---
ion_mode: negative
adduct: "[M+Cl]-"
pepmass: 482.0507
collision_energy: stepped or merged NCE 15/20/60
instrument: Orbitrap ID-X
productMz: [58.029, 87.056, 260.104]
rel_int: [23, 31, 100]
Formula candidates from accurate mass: C21H21NO6S2 (+0.6 ppm), C12H21F4NO10S (-2.1 ppm), C10H15F6N5O8 (-2.6 ppm), C12H19ClF5N3O7 (-4.2 ppm); 156 CHNOPSFCl formulas within 5 ppm. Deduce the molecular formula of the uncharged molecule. C21H21NO6S2. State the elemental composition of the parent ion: C21H21ClNO6S2-. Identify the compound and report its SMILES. COc1ccc(-c2ccc(S(=O)(=O)N3CC(S(=O)(=O)Cc4ccco4)C3)cc2)cc1.
